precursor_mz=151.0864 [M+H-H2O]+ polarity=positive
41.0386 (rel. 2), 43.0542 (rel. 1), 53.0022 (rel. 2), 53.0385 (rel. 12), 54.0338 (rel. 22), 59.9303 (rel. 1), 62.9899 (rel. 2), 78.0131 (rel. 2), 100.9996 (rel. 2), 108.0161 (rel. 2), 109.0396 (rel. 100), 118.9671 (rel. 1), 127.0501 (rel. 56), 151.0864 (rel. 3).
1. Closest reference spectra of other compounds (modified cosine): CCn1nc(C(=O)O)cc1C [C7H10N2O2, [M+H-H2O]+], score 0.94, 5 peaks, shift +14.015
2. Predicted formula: C8H12N2O2
3. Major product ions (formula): 109.0396 C5H5N2O+
4. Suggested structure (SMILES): Cc1cc(C(=O)O)nn1C(C)C
5. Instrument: Orbitrap ID-X, MSn scans merged into one pseudo-MS2
6. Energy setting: NCE 20/30/40/60 merged
